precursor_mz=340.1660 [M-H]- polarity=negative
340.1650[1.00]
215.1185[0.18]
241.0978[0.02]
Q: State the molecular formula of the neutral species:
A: C19H23N3O3
Q: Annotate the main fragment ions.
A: 215.1185 C13H15N2O-
Q: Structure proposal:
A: Cc1c(C)oc2nc3c(c(NC(=O)CN4CCCC4=O)c12)CCCC3
Q: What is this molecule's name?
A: Coluracetam
Q: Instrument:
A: Orbitrap ID-X
Q: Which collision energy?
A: NCE 20/60 merged
